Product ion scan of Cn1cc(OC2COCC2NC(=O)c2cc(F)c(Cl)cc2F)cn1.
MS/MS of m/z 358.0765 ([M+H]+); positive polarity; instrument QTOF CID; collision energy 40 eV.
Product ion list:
{"peaks": {"174.9764": [100, "C7H2ClF2O+"], "111.0564": 9, "167.0826": 6, "244.0344": [6, "C11H9ClF2NO+"], "146.9812": [5, "C6H2ClF2+"], "99.0559": [5, "C4H7N2O+"], "192.0035": [4, "C7H5ClF2NO+"]}}
CCS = 179.8
